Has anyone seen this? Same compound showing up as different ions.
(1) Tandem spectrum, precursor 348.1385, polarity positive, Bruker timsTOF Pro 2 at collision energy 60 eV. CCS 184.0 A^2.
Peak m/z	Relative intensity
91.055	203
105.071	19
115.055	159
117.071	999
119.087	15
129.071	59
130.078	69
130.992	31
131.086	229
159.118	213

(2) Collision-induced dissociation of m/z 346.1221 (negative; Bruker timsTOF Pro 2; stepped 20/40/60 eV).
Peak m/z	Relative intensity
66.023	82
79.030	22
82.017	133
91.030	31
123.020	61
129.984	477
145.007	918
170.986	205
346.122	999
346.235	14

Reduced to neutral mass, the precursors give 347.1312 from 348.1385 as [M+H]+; 347.1294 from 346.1221 as [M-H]-.
FORMULA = C17H21N3O3S
FRAGMENTS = from the [M+H]+ precursor, 159.118 C12H15+, 131.086 C10H11+, 117.071 C9H9+, 115.055 C9H7+, 91.055 C7H7+
SMILES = CC(NC(=O)CS(=O)(=O)c1ncc[nH]1)c1ccc2c(c1)CCCC2
NAME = 2-(1H-imidazole-2-sulfonyl)-N-[1-(5,6,7,8-tetrahydronaphthalen-2-yl)ethyl]acetamide
